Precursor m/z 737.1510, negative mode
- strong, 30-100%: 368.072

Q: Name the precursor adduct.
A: [2M-H]-
Q: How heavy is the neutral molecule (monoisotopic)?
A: 369.0795
Q: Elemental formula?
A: C15H16FN3O5S
Q: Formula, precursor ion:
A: C30H31F2N6O10S2-
Q: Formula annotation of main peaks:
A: 368.072 C15H15FN3O5S-
Q: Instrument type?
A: Bruker timsTOF Pro 2
Q: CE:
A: 20 eV
Q: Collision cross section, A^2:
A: 252.0
